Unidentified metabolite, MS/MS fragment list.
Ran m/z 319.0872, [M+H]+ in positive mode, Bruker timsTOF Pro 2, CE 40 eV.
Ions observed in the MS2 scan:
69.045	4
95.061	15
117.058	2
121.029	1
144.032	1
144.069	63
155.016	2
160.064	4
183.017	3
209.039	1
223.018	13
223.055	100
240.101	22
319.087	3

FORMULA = C14H14N4O3S
SMILES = CC(c1nc(-c2ccc(S(C)(=O)=O)cc2)no1)n1ccnc1
